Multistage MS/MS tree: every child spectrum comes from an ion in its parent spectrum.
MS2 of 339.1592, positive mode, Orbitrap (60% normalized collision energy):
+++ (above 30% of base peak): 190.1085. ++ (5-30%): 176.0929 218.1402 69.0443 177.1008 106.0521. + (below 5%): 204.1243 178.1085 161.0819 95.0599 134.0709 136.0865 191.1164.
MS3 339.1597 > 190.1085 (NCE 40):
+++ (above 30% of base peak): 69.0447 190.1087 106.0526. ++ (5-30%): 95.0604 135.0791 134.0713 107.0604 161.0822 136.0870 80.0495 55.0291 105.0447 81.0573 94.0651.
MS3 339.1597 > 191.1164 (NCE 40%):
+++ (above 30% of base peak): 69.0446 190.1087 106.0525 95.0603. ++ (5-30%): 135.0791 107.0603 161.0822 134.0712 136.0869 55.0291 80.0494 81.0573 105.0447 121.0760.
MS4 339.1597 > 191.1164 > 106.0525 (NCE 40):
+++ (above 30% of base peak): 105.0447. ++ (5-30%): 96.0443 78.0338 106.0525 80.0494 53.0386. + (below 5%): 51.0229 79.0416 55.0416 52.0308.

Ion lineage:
C14H23N6O2S+ -(C5H11NO2S)-> C9H12N5+
C14H23N6O2S+ -(C5H10NO2S)-> C9H13N5+
ADDUCT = [M+H]+
FORMULA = C14H22N6O2S
SMILES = c1ccc(-c2nnc(N3CCN(S(=O)(=O)CC)CC3)n2C)n1C
